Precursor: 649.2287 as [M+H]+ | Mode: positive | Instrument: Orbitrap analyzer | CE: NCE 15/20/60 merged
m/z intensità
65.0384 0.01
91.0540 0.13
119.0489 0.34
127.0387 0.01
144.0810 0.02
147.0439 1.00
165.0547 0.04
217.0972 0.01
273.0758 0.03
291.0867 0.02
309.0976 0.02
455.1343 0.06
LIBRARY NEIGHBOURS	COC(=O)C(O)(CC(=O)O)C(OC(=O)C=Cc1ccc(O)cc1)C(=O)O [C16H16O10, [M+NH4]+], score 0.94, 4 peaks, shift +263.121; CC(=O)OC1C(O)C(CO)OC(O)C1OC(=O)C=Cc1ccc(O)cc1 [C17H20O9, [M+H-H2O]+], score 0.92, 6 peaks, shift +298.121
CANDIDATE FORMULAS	C35H36O12 (+1.2 ppm), C42H30F2N2O3 (-1.6 ppm), C45H32N2OS (-3.3 ppm); 500 CHNOPSFCl formulas within 5 ppm
FORMULA	C35H36O12
FRAGMENTS	455.1343 C24H23O9+; 165.0547 C9H9O3+; 147.0439 C9H7O2+; 119.0489 C8H7O+; 91.0540 C7H7+
DIAGNOSTIC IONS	147.0439 = coumaroyl acylium, 91.0540 = benzyl/tropylium
SMILES	CC1CC(OC2OC(COC(=O)C=Cc3ccc(O)cc3)C(OC(=O)C=Cc3ccc(O)cc3)C(O)C2O)Cc2cc(O)cc(O)c21
NAME	feroxin B
